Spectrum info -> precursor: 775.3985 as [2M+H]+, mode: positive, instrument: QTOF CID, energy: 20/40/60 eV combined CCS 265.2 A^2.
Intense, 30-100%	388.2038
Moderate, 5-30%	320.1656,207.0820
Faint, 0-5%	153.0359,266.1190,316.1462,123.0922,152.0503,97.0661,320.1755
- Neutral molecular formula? C21H26FN3O3
- Determine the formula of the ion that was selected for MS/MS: C42H53F2N6O6+
- SMILES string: O=C(NC1CC(Cn2ccnc2)CC1O)c1ccc(F)c(COCC2CC2)c1
